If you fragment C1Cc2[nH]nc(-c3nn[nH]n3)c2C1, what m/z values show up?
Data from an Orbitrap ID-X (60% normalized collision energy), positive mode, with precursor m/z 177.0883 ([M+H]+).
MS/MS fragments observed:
ProductMz = 86.0034; 53.0385; 80.0493; 121.0508; 66.0337; 82.0524; 68.0242; 54.0337; 81.0446; 67.0415; 65.0385; 43.0290; 67.0541; 107.0603
Abund = 1.000; 0.650; 0.488; 0.278; 0.220; 0.185; 0.162; 0.150; 0.136; 0.127; 0.125; 0.123; 0.118; 0.079
